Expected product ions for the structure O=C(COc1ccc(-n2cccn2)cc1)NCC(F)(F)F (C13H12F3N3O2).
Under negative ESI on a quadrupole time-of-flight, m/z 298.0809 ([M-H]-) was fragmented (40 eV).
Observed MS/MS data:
68.9962/0.06 CF3-;118.0295/0.04 C7H4NO-;158.0493/0.06;159.0566/1.00 C9H7N2O-;182.0728/0.03 C11H8N3-;200.0632/0.08
